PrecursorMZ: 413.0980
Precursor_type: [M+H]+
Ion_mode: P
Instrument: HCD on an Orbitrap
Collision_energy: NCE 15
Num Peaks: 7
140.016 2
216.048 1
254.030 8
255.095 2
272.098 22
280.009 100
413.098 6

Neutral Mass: 412.0915
Formula: C21H20N2O3S2
Fragments: 280.009 C12H10NO3S2+, 272.098 C15H16N2OS+, 254.030 C11H12NO2S2+
Groups: amide, sulfonamide, benzene ring, thiophene
Smiles: CN(c1ccsc1C(=O)Nc1ccc2c(c1)CCC2)S(=O)(=O)c1ccccc1
